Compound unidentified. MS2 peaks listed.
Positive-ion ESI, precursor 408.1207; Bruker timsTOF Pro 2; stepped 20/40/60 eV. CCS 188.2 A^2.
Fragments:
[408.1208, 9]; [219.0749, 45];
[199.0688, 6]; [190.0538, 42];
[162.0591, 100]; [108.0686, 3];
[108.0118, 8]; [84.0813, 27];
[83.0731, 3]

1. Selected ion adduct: [M+H]+
2. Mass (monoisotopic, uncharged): 407.1127
3. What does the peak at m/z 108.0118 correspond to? C2H6NO2S+
4. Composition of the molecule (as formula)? C16H20F3N3O4S
5. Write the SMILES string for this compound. CC(=O)Nc1ccc(NC(=O)C2CCCN(S(C)(=O)=O)C2)c(C(F)(F)F)c1
